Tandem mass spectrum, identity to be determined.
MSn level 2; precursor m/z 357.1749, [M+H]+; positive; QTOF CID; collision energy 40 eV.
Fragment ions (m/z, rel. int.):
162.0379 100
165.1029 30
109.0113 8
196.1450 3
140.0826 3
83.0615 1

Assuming [M+H]+, subtracting the adduct gives 357.1749 - 1.0073 = 356.1676 Da for the neutral.
Tolerance 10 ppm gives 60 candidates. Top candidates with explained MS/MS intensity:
C13H23F3N4O4 +1.4 ppm, 100%
C19H24N4OS +1.5 ppm, 100%
C11H20N10O4 +2.0 ppm, 100%
C15H24N4O6 -5.5 ppm, 100%
On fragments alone C19H24N4OS and C11H20N10O4 are a draw. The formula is C19H24N4OS (+1.5 ppm, RDBE 10).
Peak-by-peak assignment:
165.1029 C9H13N2O+, loss of C10H12N2S
162.0379 C9H8NS+, loss of C10H17N3O
The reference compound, CC(c1nc2ccccc2s1)N(C)C(=O)c1cc(C(C)(C)C)nn1C, has the formula C19H24N4OS.
